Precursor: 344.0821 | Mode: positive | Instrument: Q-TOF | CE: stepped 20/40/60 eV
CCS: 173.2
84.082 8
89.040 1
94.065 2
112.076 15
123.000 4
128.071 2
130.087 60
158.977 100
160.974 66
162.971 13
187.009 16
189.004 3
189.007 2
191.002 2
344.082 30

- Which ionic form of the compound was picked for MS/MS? [M+H]+
- What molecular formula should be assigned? C16H19Cl2NO3
- Which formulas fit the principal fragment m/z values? 187.009 C9H9Cl2+; 158.977 C7H5Cl2+; 130.087 C6H12NO2+; 112.076 C6H10NO+; 84.082 C5H10N+
- Please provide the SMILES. CC(Cc1ccc(Cl)cc1Cl)C(=O)N1CCC(C(=O)O)CC1
